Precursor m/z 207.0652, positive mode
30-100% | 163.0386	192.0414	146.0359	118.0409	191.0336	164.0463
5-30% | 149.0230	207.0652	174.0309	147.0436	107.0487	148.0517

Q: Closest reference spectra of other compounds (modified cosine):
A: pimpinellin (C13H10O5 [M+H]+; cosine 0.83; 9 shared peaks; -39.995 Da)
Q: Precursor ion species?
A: [M+H]+
Q: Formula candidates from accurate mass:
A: C11H10O4 (+0.1 ppm), C9H12F2OS (+1.1 ppm), C6H11ClN4O2 (+4.2 ppm)
Q: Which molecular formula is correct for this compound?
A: C11H10O4
Q: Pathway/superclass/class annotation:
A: Shikimates and Phenylpropanoids / Coumarins
Q: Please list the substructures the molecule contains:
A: methoxy, benzene ring
Q: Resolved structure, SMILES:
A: COc1ccc2ccc(=O)oc2c1OC
Q: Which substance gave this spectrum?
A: 7,8-Dimethoxycoumarin
Q: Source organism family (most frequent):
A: Rutaceae
Q: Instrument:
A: Orbitrap ID-X
Q: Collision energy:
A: NCE 45
